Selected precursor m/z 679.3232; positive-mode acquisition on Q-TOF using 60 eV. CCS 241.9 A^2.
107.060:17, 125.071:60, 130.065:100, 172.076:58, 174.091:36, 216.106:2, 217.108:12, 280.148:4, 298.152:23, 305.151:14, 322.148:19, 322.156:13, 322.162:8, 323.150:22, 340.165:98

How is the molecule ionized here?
[2M+H]+
How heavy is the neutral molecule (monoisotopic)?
339.1583
Neutral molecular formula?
C19H21N3O3
Which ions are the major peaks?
340.165 C19H22N3O3+; 130.065 C9H8N+; 125.071 C6H9N2O+
Structure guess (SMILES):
CC(=O)N1CC(CCC(=O)Nc2cnccc2CO)c2ccccc21
Identity:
3-(1-acetyl-2,3-dihydro-1H-indol-3-yl)-N-[4-(hydroxymethyl)pyridin-3-yl]propanamide
